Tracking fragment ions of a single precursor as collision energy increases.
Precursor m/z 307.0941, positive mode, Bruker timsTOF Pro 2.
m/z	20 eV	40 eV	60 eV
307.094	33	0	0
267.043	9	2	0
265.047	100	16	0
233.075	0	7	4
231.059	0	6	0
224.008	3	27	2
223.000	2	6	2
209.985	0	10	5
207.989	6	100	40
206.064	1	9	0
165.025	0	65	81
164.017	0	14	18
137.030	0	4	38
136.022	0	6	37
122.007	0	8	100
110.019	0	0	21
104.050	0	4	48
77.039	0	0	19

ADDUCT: [M+H]+
FORMULA: C15H18N2OS2
SMILES: C=CCn1c(SC(C)C)nc2sc3c(c2c1=O)CCC3
